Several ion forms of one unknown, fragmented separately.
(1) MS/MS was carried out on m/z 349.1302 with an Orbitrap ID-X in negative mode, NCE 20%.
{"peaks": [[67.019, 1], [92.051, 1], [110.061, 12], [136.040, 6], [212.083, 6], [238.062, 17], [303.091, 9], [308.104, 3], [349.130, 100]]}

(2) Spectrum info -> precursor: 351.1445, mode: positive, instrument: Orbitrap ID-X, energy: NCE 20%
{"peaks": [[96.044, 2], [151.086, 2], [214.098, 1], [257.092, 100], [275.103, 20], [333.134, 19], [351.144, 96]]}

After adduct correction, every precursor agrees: 350.1375 from 349.1302 as [M-H]-; 350.1372 from 351.1445 as [M+H]+.
Question: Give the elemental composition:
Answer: C19H18N4O3
Question: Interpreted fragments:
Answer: from the [M-H]- precursor, 238.062 C13H8N3O2-, 212.083 C12H10N3O-, 136.040 C7H6NO2-, 110.061 C6H8NO-
Question: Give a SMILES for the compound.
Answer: Cc1noc(C)c1CC(=O)Nc1cccc(C(=O)Nc2ccccn2)c1
Question: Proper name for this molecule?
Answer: 3-[2-(3,5-dimethyl-1,2-oxazol-4-yl)acetamido]-N-(pyridin-2-yl)benzamide
